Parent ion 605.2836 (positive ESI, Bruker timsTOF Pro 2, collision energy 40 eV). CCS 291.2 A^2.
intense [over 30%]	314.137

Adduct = [2M+Na]+
Neutral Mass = 291.1471
Formula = C16H21NO4
